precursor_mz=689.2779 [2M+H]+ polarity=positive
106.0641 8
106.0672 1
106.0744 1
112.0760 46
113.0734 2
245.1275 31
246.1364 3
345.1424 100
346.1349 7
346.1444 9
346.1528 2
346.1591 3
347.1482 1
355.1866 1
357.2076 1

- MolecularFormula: C16H19F3N2O3
- Detected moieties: amide; lactam; benzene ring; trifluoromethyl
- Structure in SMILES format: CN1C(=O)CCCC1C(=O)Nc1ccc(COCC(F)(F)F)cc1
- MS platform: Bruker timsTOF Pro 2
- Which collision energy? 40 eV
- CCS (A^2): 263.2
